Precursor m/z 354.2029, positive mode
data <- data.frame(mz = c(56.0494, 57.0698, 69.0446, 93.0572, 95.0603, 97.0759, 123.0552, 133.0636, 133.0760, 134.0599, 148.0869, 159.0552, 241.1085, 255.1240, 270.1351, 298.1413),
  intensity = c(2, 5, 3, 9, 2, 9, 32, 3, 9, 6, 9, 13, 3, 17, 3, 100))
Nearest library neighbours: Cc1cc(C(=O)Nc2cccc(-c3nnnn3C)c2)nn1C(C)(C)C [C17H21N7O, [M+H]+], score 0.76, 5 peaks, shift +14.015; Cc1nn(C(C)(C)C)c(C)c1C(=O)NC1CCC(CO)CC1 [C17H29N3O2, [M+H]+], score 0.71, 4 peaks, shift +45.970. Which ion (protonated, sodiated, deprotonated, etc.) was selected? [M+H]+. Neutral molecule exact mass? 353.1964. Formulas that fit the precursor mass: C17H27N3O5 (+1.6 ppm), C14H28FN3O6 (-1.7 ppm), C18H23N7O (-2.2 ppm), C15H32NO6P (-3.1 ppm); 18 CHNOPSFCl formulas within 5 ppm. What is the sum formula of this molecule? C18H23N7O. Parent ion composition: C18H24N7O+. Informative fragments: 57.0698 = butyl cation. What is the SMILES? CCc1c(C(=O)Nc2cccc(-c3nnnn3C)c2)cnn1C(C)(C)C. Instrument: Orbitrap ID-X. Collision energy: merged NCE 15/20/60.
